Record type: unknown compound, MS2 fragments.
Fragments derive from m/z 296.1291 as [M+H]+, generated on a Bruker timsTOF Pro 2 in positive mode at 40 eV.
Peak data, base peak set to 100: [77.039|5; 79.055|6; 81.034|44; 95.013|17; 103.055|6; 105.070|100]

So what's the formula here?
C18H17NO3
Elucidated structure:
Cc1ccc(CN(Cc2ccco2)C(=O)c2ccco2)cc1
